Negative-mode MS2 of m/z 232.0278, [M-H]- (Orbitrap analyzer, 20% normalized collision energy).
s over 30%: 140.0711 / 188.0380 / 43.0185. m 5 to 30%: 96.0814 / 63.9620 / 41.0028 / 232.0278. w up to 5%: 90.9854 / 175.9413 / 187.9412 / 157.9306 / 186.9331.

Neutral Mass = 233.0358
Formula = C8H11NO5S
Fragments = 188.0380 C7H10NO3S-; 140.0711 C7H10NO2-; 96.0814 C6H10N-; 63.9620 O2S-; 43.0185 C2H3O-
Smiles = O=S1(=O)C2CC(=O)N2C(C(=O)O)C1(C)C
Name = Sulbactam
